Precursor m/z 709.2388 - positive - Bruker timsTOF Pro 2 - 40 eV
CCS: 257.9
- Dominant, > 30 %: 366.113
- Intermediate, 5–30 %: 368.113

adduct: [2M+Na]+
neutral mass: 343.1242
formula: C19H21NO3S
